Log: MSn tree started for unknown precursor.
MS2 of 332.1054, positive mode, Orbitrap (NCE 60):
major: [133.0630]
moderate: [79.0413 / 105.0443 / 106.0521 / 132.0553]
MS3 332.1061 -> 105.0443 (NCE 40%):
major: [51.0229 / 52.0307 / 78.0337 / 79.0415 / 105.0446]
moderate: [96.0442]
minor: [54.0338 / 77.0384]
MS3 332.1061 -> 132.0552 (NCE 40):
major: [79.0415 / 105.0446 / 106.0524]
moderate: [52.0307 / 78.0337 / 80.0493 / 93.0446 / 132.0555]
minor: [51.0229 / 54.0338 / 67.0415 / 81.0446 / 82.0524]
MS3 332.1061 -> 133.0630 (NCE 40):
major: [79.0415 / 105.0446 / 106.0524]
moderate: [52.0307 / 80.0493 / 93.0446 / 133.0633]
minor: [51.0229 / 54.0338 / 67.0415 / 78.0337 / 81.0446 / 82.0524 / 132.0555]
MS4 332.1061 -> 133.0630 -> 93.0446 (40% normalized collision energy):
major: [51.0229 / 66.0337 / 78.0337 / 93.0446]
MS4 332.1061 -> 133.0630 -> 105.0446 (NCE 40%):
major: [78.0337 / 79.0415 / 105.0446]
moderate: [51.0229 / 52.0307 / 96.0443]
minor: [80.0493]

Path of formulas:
C16H18N3O3S+ -(C9H12O3S)-> C7H6N3+
C16H18N3O3S+ -(C9H11O3S)-> C7H7N3+ -(C2H2N)-> C5H5N2+
C16H18N3O3S+ -(C9H11O3S)-> C7H7N3+ -(CH2N)-> C6H5N2+
Note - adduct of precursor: [M+H]+
Molecular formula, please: C16H17N3O3S
Give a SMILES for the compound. CCOc1ccc(S(=O)(=O)Nc2ccn3nccc3c2)cc1C
